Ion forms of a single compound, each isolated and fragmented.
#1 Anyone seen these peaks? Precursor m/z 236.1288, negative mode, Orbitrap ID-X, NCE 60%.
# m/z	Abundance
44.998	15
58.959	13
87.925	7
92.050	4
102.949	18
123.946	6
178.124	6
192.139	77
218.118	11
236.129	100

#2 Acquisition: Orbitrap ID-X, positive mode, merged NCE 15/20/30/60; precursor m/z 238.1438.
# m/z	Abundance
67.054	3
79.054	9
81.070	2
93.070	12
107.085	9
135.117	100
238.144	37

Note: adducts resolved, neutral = 237.1361 from 236.1288 as [M-H]-, 237.1365 from 238.1438 as [M+H]+.
Molecular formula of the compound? C13H19NO3. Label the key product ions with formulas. from the [M+H]+ precursor, 135.117 C10H15+; 107.085 C8H11+; 93.070 C7H9+; 79.054 C6H7+. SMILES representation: O=C(O)CNC(=O)C12CC3CC(CC(C3)C1)C2.
